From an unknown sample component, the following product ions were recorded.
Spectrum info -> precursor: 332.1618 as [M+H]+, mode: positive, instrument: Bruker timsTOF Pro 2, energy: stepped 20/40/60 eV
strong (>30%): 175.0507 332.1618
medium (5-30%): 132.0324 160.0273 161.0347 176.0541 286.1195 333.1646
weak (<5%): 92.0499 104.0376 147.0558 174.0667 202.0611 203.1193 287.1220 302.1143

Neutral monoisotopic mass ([M+H]+): 332.1618 - 1.0073 = 331.1545 Da
43 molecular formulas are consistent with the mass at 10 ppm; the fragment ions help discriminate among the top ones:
C17H21N3O4 +4.0 ppm, 84%
C14H25ClF3NO2 +5.8 ppm, 73%
C13H25F3NO3P +6.4 ppm, 63%
C14H23ClFN5O -9.0 ppm, 60%
Result: C17H21N3O4 explains the most MS/MS signal at +4.0 ppm, RDBE 9.
Diagnostic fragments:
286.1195 C15H16N3O3+, loss of C2H6O
175.0507 C9H7N2O2+, loss of C8H15NO2
161.0347 C8H5N2O2+, loss of C9H17NO2
160.0273 C8H4N2O2+, loss of C9H18NO2
132.0324 C7H4N2O+, loss of C10H18NO3
Here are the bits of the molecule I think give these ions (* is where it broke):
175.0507 *C(=O)c1cnn2cccc(OC)c12
161.0347 *Oc1cccn2ncc(C(*)=O)c12
160.0273 *Oc1cccn2ncc(C(*)=O)c12
132.0324 *Oc1cccn2ncc(*)c12
Assigned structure COc1cccn2ncc(C(=O)N3CC(C)(C)OC4COCC43)c12; molecular formula C17H21N3O4.
